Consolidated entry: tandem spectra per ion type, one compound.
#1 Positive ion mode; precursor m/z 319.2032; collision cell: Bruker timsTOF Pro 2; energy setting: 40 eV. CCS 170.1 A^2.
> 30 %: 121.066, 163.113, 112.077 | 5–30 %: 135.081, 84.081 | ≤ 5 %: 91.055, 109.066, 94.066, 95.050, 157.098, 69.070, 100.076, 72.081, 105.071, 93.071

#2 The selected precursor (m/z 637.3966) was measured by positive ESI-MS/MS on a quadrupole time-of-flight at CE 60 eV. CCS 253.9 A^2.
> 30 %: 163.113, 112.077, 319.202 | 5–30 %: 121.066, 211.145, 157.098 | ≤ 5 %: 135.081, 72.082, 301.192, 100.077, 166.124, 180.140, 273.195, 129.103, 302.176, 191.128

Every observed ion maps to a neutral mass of 318.1959 from 319.2032 as [M+H]+; 318.1947 from 637.3966 as [2M+H]+.
FORMULA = C18H26N2O3
FRAGMENTS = from the [2M+H]+ precursor, 319.202 C18H27N2O3+, 211.145 C11H19N2O2+, 163.113 C11H15O+, 121.066 C8H9O+, 112.077 C6H10NO+
SMILES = COc1ccc(C(C)(C)CNC(=O)C2CCCCC(=O)N2)cc1
